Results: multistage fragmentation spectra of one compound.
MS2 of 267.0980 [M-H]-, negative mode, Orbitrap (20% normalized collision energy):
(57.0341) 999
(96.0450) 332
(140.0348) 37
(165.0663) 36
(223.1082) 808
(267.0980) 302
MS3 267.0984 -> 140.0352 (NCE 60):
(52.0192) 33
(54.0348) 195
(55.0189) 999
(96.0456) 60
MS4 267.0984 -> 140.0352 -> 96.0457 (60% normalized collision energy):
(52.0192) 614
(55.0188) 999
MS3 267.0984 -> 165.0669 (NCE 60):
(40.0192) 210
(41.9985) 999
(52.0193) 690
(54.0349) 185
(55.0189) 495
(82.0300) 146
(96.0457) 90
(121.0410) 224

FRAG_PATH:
C12H15N2O5- -(C6H9NO2)-> C6H6NO3- -(CO2)-> C5H6NO-
C12H15N2O5- -(C4H6O3)-> C8H9N2O2-
Question: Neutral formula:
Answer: C12H16N2O5
Question: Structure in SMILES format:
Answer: Cc1nc(C)c(C(=O)N2CCOCC2CC(=O)O)o1
